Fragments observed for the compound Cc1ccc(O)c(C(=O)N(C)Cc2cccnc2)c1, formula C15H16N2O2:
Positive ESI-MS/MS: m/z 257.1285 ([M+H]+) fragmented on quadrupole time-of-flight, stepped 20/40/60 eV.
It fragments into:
123.092 100 [C7H11N2+] | 94.065 93 [C6H8N+] | 80.050 39 [C5H6N+] | 257.129 19 [C15H17N2O2+] | 93.057 11 [C6H7N+] | 135.045 7 [C8H7O2+] | 92.050 4 [C6H6N+] | 77.039 3 [C6H5+]
CCS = 163.8
